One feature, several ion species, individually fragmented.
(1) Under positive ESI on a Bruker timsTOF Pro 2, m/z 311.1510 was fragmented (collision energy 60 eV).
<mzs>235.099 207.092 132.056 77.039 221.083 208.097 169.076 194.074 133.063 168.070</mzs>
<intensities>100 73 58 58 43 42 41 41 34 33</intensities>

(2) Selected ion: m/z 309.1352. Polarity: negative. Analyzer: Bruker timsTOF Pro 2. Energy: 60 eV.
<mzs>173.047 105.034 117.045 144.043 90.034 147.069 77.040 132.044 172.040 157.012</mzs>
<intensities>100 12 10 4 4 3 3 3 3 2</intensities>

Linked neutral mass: 310.1437 from 311.1510 as [M+H]+, 310.1425 from 309.1352 as [M-H]-
Formula: C17H18N4O2
Fragments: from the [M-H]- precursor, 173.047 C8H5N4O-, 147.069 C7H7N4-, 117.045 C7H5N2-, 105.034 C7H5O-
Smiles: CCOC(C(=O)Nc1cnc2n[nH]c(C)c2c1)c1ccccc1
Name: 2-ethoxy-N-{3-methyl-1H-pyrazolo[3,4-b]pyridin-5-yl}-2-phenylacetamide
